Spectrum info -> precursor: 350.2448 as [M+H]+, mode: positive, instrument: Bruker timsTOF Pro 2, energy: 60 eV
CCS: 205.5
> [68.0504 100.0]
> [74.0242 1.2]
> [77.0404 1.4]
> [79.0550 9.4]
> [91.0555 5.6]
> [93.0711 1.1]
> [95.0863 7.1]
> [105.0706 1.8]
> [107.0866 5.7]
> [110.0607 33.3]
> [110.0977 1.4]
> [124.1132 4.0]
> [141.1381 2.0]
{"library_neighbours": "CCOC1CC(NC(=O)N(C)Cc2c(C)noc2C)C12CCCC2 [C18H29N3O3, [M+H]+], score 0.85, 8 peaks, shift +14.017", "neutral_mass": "349.2365", "formula": "C19H31N3O3", "fragments": "124.1132 C8H14N+; 110.0607 C6H8NO+; 107.0866 C8H11+; 95.0863 C7H11+; 91.0555 C7H7+; 79.0550 C6H7+; 68.0504 C4H6N+", "smiles": "Cc1noc(C)c1CNC1CCC2(CC1)CN(C(=O)OC(C)(C)C)C2"}
